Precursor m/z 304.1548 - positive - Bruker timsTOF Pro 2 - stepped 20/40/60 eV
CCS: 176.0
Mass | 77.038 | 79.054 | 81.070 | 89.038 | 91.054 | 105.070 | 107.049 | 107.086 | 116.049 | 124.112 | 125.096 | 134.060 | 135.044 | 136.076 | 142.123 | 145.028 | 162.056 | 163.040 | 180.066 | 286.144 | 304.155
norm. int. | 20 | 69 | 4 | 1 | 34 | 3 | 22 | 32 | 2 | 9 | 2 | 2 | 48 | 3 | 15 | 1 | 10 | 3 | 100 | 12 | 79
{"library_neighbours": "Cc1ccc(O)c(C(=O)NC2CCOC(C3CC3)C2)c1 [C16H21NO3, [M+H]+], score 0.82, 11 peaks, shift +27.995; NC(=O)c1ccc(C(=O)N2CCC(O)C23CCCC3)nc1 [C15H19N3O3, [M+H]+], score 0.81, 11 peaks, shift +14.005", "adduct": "[M+H]+", "formula": "C17H21NO4", "fragments": "180.066 C9H10NO3+; 135.044 C8H7O2+; 79.054 C6H7+", "groups": "carboxylic acid, amide, alcohol, benzene ring", "smiles": "O=C(Cc1ccc(C(=O)O)cc1)NC1CC2CCC(C1)C2O", "name": "4-({[(1R,3R,5S,8S)-8-hydroxybicyclo[3.2.1]octan-3-yl]carbamoyl}methyl)benzoic acid"}
